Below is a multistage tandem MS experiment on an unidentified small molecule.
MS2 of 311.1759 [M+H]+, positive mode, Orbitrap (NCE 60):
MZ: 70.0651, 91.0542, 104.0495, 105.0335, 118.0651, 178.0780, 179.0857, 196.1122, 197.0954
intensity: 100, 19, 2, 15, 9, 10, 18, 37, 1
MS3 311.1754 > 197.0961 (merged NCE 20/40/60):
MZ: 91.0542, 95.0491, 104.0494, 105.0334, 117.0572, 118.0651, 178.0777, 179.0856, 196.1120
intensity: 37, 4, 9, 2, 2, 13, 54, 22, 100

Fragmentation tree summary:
C19H23N2O2+ -(C5H10N2O)-> C14H13O+
Elemental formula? C19H22N2O2
Structure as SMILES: O=C(NC(c1ccccc1)C(O)c1ccccc1)C1CCCN1
